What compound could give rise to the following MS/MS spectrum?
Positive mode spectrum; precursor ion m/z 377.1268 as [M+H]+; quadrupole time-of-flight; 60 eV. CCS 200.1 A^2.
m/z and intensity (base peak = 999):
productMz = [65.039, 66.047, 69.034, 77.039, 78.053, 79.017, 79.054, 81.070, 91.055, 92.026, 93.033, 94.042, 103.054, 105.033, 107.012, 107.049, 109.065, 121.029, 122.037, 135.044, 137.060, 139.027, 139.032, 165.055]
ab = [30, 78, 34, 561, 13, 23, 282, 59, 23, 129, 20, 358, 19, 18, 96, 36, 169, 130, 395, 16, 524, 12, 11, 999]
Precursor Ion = C19H22ClN2O4+
Fragments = 165.055 C9H9O3+; 137.060 C8H9O2+; 121.029 C7H5O2+; 109.065 C7H9O+; 107.049 C7H7O+; 81.070 C6H9+; 79.054 C6H7+; 77.039 C6H5+
Formula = C19H21ClN2O4
Rdbe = 10
Groups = amide; methoxy; benzene ring; aryl chloride
Smiles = c1cc(C)c(CNC(=O)CNC(=O)c2ccc(OC)c(OC)c2)cc1Cl
